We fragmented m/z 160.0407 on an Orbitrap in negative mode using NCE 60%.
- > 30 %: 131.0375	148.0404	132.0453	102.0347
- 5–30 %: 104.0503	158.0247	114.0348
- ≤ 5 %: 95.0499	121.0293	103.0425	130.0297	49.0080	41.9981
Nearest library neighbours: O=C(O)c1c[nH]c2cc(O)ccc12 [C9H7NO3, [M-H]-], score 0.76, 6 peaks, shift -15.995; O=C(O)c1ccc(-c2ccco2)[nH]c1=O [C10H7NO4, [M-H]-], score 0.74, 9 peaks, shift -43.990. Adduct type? [M-H]-. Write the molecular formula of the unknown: C9H7NO2. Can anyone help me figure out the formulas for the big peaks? 132.0453 C8H6NO-, 131.0375 C8H5NO-, 102.0347 C7H4N-. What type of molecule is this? Indoles and derivatives / Hydroxyindoles. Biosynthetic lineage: Alkaloids > Tryptophan alkaloids. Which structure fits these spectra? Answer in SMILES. c1[nH]c2cccc(O)c2c1C=O. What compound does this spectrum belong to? 4-hydroxy-1H-indole-3-carbaldehyde.
